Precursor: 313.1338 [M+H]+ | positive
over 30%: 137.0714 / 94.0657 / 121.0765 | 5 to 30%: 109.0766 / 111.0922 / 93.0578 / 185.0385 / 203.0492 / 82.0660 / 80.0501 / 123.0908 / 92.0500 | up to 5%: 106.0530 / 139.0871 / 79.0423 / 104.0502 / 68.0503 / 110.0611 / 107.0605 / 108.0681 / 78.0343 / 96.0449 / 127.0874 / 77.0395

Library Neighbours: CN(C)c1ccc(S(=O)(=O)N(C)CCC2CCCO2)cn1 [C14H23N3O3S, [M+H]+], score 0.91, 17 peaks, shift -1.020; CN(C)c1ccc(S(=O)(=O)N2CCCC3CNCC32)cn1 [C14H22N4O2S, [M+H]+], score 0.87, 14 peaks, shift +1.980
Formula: C13H20N4O3S
Groups: amide; sulfonamide; pyridine; pyrrolidine
Smiles: CN(C)c1ccc(S(=O)(=O)N2CCC(CC(N)=O)C2)cn1
Name: 2-(1-{[6-(dimethylamino)pyridin-3-yl]sulfonyl}pyrrolidin-3-yl)acetamide
Instrument: Bruker timsTOF Pro 2
Collision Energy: 40 eV
Ccs: 168.6
